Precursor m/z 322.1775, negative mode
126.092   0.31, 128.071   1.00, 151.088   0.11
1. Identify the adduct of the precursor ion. [M-H]-
2. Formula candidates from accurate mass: C16H31ClFNS (-0.6 ppm), C16H25N3O4 (+0.8 ppm), C16H25F4NO (-7.6 ppm), C16H26ClN5 (-9.0 ppm); 24 CHNOPSFCl formulas within 10 ppm
3. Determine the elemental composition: C16H25N3O4
4. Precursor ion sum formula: C16H24N3O4-
5. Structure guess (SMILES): CC(C)(C)c1noc(CCCC(=O)N2CCCC2CC(=O)O)n1
6. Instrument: Bruker timsTOF Pro 2
7. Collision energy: 40 eV
8. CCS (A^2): 196.8
